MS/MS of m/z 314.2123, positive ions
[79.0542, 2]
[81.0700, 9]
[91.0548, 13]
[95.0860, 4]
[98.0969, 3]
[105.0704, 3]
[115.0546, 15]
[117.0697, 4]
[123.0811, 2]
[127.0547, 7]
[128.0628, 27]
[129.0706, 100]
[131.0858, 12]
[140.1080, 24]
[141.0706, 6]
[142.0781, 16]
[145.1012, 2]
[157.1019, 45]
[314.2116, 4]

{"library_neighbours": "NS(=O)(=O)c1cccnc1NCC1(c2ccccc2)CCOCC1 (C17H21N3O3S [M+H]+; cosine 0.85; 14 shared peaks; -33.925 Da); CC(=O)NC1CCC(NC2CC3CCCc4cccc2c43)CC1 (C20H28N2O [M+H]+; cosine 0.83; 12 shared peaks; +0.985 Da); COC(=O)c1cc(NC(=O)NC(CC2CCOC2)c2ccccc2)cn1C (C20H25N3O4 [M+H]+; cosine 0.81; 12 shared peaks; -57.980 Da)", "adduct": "[M+H-H2O]+", "neutral_mass": "331.2147", "candidate_formulas": "C20H29NO3 (+2.5 ppm), C14H30N5O2P (+5.7 ppm), C15H29F4NO2 (+6.5 ppm), C15H27F2N5O (-8.4 ppm), C18H28F3NO (+9.9 ppm); 13 CHNOPSFCl formulas within 10 ppm", "formula": "C20H29NO3", "diagnostic_ions": "91.0548 = benzyl/tropylium", "smiles": "O=C(CC1(O)CCCCC1)NC(CC1CCOC1)c1ccccc1", "name": "2-(1-hydroxycyclohexyl)-N-[2-(oxolan-3-yl)-1-phenylethyl]acetamide", "instrument": "Bruker timsTOF Pro 2", "collision_energy": "20/40/60 eV combined", "ccs": "172.8"}
